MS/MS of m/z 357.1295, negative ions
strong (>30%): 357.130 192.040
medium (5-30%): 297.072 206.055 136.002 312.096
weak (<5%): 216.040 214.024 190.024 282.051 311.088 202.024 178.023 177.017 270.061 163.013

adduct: [M-H]-
neutral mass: 358.1365
candidate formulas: C14H17F3N6O2 (+0.7 ppm), C14H28FO5PS (-3.2 ppm), C13H21F3N2O6 (+4.5 ppm); 90 CHNOPSFCl formulas within 10 ppm
formula: C14H17F3N6O2
fragments: 297.072 C11H8F3N6O-; 206.055 C7H7F3N3O-; 192.040 C6H5F3N3O-
rdbe: 8
groups: methoxy; pyrimidine; trifluoromethyl
smiles: FC(F)(F)c1cc(OC)nc(N(C)CC2OCCC2c2ncn[nH]2)n1
instrument: Bruker timsTOF Pro 2
collision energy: stepped 20/40/60 eV
ccs: 177.5
